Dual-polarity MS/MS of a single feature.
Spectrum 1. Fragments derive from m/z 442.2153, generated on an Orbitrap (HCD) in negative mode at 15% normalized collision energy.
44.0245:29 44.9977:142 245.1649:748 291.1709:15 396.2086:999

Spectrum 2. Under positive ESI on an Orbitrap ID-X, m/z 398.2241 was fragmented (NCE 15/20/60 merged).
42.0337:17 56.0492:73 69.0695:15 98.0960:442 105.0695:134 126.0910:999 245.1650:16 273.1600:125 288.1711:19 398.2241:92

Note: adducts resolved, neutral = 397.2171 from 442.2153 as [M+HCOO]-; 397.2168 from 398.2241 as [M+H]+.
{"formula": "C23H28FN3O2", "fragments": "from the [M+H]+ precursor, 273.1600 C16H21N2O2+, 126.0910 C7H12NO+, 105.0695 C8H9+, 98.0960 C6H12N+, 56.0492 C3H6N+", "smiles": "Cc1ccc(CNC(=O)C2(C)CCN(C(=O)Nc3ccc(C)c(F)c3)CC2)cc1", "name": "N1-(3-FLUORO-4-METHYLPHENYL)-4-METHYL-N4-[(4-METHYLPHENYL)METHYL]PIPERIDINE-1,4-DICARBOXAMIDE"}
